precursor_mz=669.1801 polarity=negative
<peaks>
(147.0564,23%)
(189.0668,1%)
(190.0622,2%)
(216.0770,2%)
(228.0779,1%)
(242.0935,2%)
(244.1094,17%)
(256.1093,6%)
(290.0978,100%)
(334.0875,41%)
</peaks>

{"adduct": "[2M-H]-", "neutral_mass": "335.0940", "formula": "C15H17N3O4S", "precursor_ion": "C30H33N6O8S2-", "smiles": "c12ccc(C(=O)NC3(C(=O)O)CCSCC3)cc1n(C)c(=O)[nH]2", "instrument": "Bruker timsTOF Pro 2", "collision_energy": "60 eV", "ccs": "242.9"}
